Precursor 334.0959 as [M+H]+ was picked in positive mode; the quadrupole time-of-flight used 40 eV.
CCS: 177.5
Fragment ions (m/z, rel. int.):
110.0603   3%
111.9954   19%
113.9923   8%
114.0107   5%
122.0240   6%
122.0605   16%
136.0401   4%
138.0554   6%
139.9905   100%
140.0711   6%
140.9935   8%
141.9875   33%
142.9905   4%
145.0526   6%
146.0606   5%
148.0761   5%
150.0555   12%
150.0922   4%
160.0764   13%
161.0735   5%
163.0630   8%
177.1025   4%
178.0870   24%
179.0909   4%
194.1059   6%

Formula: C16H16ClN3O3
Smiles: c1cc(C(=O)NC2CCOC2c2ccc(OC)nc2)c(Cl)cn1
Name: 3-chloro-N-[(2R,3S)-2-(6-methoxypyridin-3-yl)oxolan-3-yl]pyridine-4-carboxamide
